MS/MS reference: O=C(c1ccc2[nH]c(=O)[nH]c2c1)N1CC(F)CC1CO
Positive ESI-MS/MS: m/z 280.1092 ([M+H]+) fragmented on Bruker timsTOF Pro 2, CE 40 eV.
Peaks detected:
161.035 Th, 100 C8H5N2O2+
133.040 Th, 67 C7H5N2O+
102.070 Th, 8 C5H9FN+
105.044 Th, 7 C6H5N2+
CCS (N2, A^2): 235.2
